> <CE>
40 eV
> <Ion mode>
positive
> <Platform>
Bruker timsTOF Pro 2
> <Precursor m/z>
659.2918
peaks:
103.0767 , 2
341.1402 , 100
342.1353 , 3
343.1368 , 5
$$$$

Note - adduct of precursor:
[2M+Na]+
Calc. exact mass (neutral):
318.1514
Formula:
C16H22N4OS
Which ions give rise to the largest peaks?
341.1402 C16H22N4NaOS+
